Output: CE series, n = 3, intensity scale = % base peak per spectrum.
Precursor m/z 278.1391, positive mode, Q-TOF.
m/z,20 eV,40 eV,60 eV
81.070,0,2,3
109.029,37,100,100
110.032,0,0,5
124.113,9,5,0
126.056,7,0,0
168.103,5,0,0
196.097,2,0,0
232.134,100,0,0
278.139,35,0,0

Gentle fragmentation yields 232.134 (C14H18NO2+) as the main ion, while stronger fragmentation makes 109.029 (C6H5O2+) the main ion.
{"adduct": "[M+H]+", "fragments": "232.134 C14H18NO2+; 109.029 C6H5O2+", "formula": "C15H19NO4", "smiles": "Cc1ccc(C(=O)N2C(C(=O)O)CC3CCCCC32)o1", "name": "1-(5-methylfuran-2-carbonyl)-octahydro-1H-indole-2-carboxylic acid"}
